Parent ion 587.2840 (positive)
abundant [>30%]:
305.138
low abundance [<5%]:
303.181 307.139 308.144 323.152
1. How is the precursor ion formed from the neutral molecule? [2M+Na]+
2. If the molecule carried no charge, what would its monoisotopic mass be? 282.1481
3. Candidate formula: C16H18N4O
4. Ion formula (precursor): C32H36N8NaO2+
5. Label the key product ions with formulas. 305.138 C16H18N4NaO+
6. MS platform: Bruker timsTOF Pro 2
7. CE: 20 eV
8. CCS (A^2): 242.3
